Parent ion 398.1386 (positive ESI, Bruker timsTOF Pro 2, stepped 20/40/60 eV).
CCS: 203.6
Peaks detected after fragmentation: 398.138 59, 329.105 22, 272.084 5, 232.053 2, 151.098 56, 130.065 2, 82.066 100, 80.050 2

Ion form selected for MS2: [M+H]+. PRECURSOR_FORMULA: C20H21ClN5O2+. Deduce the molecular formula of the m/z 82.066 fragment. C5H8N+. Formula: C20H20ClN5O2. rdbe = 13. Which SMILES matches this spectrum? O=C(CN1CCC(n2cncn2)C1)Nc1ccc(Oc2ccccc2Cl)cc1. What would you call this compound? N-[4-(2-chlorophenoxy)phenyl]-2-[3-(1H-1,2,4-triazol-1-yl)pyrrolidin-1-yl]acetamide.
